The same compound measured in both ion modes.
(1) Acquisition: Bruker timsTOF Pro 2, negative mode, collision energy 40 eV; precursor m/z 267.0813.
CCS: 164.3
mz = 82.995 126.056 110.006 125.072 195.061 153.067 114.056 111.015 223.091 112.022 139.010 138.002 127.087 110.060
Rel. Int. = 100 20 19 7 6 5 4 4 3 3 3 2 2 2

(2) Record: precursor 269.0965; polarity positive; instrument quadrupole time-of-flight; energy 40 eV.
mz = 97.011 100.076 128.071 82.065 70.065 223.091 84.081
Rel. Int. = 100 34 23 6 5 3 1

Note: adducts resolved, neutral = 268.0886 from 267.0813 as [M-H]-; 268.0892 from 269.0965 as [M+H]+.
formula: C12H16N2O3S
fragments: from the [M-H]- precursor, 195.061 C9H11N2OS-; 126.056 C6H8NO2-; 125.072 C6H9N2O-; 110.006 C5H4NS-; 82.995 C4H3S-
smiles: N(Cc1cccs1)C(=O)CN1CCCC1C(=O)O
